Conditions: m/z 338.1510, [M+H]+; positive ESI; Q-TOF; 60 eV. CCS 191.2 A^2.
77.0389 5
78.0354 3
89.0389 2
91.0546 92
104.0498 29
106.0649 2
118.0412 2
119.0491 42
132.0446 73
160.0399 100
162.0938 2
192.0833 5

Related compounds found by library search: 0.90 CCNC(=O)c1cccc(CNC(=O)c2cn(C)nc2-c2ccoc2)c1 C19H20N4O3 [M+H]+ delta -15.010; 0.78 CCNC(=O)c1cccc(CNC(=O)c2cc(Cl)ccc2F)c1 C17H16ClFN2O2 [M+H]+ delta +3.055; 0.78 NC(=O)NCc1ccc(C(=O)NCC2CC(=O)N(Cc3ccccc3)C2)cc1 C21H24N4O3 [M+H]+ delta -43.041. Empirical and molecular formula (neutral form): C19H19N3O3. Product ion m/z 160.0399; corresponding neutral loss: C10H14N2O. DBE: 12. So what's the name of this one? N-{[3-(ethylcarbamoyl)phenyl]methyl}-2-oxo-2,3-dihydro-1H-indole-5-carboxamide. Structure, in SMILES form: CCNC(=O)c1cccc(CNC(=O)c2ccc3c(c2)CC(=O)N3)c1.
